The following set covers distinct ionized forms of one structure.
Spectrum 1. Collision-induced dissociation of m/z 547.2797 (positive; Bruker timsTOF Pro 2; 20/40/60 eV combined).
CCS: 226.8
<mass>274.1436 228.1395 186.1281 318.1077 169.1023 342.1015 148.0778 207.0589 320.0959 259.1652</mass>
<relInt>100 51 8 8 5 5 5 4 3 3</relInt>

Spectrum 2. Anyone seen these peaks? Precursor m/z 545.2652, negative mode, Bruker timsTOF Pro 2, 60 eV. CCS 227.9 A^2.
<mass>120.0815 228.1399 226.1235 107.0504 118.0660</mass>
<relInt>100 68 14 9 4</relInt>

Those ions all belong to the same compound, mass 273.1362 from 547.2797 as [2M+H]+; 273.1362 from 545.2652 as [2M-H]-.
What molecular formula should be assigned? C16H19NO3
What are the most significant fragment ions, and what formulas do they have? from the [2M-H]- precursor, 228.1399 C15H18NO-; 226.1235 C15H16NO-; 120.0815 C8H10N-; 118.0660 C8H8N-; 107.0504 C7H7O-
Tentative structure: CC(C(=O)O)c1cccc(NC(=O)CC2C=CCC2)c1
